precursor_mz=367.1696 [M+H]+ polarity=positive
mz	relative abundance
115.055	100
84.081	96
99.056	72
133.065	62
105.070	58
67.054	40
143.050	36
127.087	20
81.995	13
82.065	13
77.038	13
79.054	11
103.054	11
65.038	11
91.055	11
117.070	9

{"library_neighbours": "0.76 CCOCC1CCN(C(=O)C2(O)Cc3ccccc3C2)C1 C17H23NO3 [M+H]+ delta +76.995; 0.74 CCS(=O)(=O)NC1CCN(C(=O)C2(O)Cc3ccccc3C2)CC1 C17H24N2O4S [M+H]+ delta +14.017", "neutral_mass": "366.1613", "formula": "C18H26N2O4S", "smiles": "CCCS(=O)(=O)NC1CCN(C(=O)C2(O)Cc3ccccc3C2)CC1", "instrument": "Bruker timsTOF Pro 2", "collision_energy": "60 eV", "ccs": "189.6"}
